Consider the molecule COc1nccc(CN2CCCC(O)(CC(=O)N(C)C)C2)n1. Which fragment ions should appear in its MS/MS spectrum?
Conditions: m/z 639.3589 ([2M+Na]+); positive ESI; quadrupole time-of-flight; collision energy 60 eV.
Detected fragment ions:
195.064	100
244.108	999	C13H14N3O2+
245.105	78
CCS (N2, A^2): 232.6
